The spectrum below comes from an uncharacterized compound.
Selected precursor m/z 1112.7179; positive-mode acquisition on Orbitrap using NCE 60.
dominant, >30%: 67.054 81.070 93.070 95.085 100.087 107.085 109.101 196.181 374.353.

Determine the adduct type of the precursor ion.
[M+H-H2O]+
Neutral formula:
C58H103N3O18
Which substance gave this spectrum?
Guanidylfungin A
Compound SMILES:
O(C(=O)CC(=O)O)C1CC(O)CC(O)C(C)C(O)C(C)=CCCC(C)C(C(C)CC(C)=CCCCCCNC(N)=NC)OC(=O)C(C)C(O)C=CC(C)C(O)CC(O)C(C)C(O)CCC(C)C(O)CC2(O)OC(C1)CC(O)C2O
Where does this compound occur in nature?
Streptomyces hygroscopicus
